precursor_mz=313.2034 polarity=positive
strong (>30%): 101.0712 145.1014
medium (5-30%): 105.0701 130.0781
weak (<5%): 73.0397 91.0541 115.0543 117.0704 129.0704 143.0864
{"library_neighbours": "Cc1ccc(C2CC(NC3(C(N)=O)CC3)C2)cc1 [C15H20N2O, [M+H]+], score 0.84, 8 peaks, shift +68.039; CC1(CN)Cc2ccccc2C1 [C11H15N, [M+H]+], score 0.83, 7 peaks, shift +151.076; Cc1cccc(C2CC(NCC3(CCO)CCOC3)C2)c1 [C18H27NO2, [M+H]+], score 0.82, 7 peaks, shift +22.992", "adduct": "[M+H]+", "neutral_mass": "312.1950", "formula": "C18H24N4O", "fragments": "145.1014 C11H13+, 130.0781 C10H10+, 117.0704 C9H9+, 105.0701 C8H9+, 101.0712 C4H9N2O+", "name": "3-(2,6-dimethyl-2,3-dihydro-1H-inden-1-yl)-1-[3-(1H-imidazol-1-yl)propyl]urea", "smiles": "c1cc(C)cc2c1CC(C)C2NC(=O)NCCCn1ccnc1", "instrument": "Bruker timsTOF Pro 2", "collision_energy": "40 eV", "ccs": "175.7"}
